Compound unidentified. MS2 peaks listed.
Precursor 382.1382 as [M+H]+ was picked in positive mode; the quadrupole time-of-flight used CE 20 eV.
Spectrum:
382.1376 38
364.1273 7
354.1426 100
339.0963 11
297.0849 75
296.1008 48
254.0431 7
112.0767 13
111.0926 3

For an [M+H]+ ion, the uncharged species has mass 382.1382 - 1.0073 = 381.1309 Da.
formula_candidates=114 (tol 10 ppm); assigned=C18H18F3N3O3; error=+2.4 ppm; rdbe=10
Taking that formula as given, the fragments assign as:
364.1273 C18H17F3N3O2+, loss of water (H2O)
354.1426 C17H19F3N3O2+, loss of carbon monoxide (CO)
339.0963 C16H14F3N2O3+, loss of C2H5N
297.0849 C14H12F3N2O2+, loss of C4H7NO
296.1008 C14H13F3N3O+, loss of C4H6O2
254.0431 C12H7F3NO2+, loss of C6H12N2O
112.0767 C6H10NO+, loss of C12H9F3N2O2
Annotated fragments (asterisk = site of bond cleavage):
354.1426 *NCCN(C(=O)c1nc(-c2cccc(C(F)(F)F)c2)oc1C)C(*)(C)C
339.0963 *C(=O)C(C)(C)N(*)C(=O)c1nc(-c2cccc(C(F)(F)F)c2)oc1C
297.0849 *CCN(*)C(=O)c1nc(-c2cccc(C(F)(F)F)c2)oc1C
254.0431 *C(=O)c1nc(-c2cccc(C(F)(F)F)c2)oc1C
Compound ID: 3,3-dimethyl-4-{5-methyl-2-[3-(trifluoromethyl)phenyl]-1,3-oxazole-4-carbonyl}piperazin-2-one; molecular formula C18H18F3N3O3; SMILES Cc1oc(-c2cccc(C(F)(F)F)c2)nc1C(=O)N1CCNC(=O)C1(C)C
